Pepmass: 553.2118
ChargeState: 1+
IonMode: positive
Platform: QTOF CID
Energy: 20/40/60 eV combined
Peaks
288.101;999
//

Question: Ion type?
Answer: [2M+Na]+
Question: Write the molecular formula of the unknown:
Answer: C14H16FNO3
